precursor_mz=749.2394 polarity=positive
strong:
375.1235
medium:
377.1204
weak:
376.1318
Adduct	[2M+H]+
Formula	C18H19ClN4O3
Smiles	COC1CC(c2nnc(C)o2)N(C(=O)Cc2c[nH]c3cc(Cl)ccc23)C1
Name	2-(6-chloro-1H-indol-3-yl)-1-[(2R,4R)-4-methoxy-2-(5-methyl-1,3,4-oxadiazol-2-yl)pyrrolidin-1-yl]ethan-1-one
Instrument	Bruker timsTOF Pro 2
Collision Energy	20 eV
Ccs	256.8
